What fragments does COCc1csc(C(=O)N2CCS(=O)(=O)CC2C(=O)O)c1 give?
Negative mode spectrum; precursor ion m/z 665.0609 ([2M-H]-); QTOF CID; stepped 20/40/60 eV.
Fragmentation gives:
strong (>30%): 196.0441 [C9H10NO2S-]
medium (5-30%): 127.0223 [C6H7OS-] 288.0372 [C11H14NO4S2-]
CCS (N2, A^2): 236.4
